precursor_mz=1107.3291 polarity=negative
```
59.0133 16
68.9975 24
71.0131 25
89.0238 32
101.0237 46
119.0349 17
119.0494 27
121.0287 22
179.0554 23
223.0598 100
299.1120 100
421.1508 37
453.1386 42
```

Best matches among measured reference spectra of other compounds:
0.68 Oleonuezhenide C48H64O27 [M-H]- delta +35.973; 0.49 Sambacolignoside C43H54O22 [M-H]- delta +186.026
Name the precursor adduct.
[M+Cl]-
Top-ranked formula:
C48H64O27
Annotated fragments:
299.1120 C14H19O7-, 101.0237 C4H5O3-, 89.0238 C3H5O3-
Biosynthesis-based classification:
Terpenoids / Monoterpenoids / Secoiridoid monoterpenoids
Present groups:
ester; alcohol; methoxy; glycoside; benzene ring
What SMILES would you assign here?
CC=C1C(OC2OC(CO)C(O)C(O)C2O)OC=C(C(=O)OC)C1CC(=O)OCC1OC(OCCc2ccc(OC(=O)CC3C(C(=O)OC)=COC(OC4OC(CO)C(O)C(O)C4O)C3=CC)cc2)C(O)C(O)C1O
Compound:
GI-3
Top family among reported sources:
Oleaceae
Instrument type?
Orbitrap ID-X
CE:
stepped or merged NCE 20/30/60
